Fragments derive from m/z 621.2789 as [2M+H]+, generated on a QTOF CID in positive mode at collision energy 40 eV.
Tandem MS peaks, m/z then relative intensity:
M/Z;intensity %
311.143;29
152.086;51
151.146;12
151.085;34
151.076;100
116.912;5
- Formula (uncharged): C15H22N2O3S
- Give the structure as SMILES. CCN(Cc1ccc(OC)c(OC)c1)C(=O)C1CSCN1
- Best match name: (4S)-N-[(3,4-dimethoxyphenyl)methyl]-N-ethyl-1,3-thiazolidine-4-carboxamide
